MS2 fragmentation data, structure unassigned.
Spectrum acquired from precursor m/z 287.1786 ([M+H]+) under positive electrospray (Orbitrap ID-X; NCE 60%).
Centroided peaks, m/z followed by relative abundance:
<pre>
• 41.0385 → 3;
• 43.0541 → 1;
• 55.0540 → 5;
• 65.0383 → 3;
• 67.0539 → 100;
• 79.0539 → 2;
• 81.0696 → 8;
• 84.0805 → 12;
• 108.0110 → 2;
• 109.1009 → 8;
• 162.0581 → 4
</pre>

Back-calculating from [M+H]+, 287.1786 - 1.0073 yields a neutral mass of 286.1713 Da.
Taking C14H26N2O2S from the 7 candidates at 5 ppm (-0.6 ppm error, RDBE 3).
How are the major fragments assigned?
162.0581 C6H12NO2S+, loss of C8H15N
109.1009 C8H13+, loss of C6H14N2O2S
84.0805 C5H10N+, loss of C9H17NO2S; tetrahydropyridinium (piperidine type)
81.0696 C6H9+, loss of C8H18N2O2S
67.0539 C5H7+, loss of C9H20N2O2S
65.0383 C5H5+, loss of C9H22N2O2S
55.0540 C4H7+, loss of C10H20N2O2S
Rough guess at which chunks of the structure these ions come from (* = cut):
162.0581 *C1CCCN(S(C)(=O)=O)C1
109.1009 *C1CCC12CCCC2
84.0805 *C1CCCN(*)C1
81.0696 *CC1(*)CCCC1
Verdict: C1CCC2(C1)CCC2NC1CCCN(S(C)(=O)=O)C1 (formula C14H26N2O2S).
Stereochemistry: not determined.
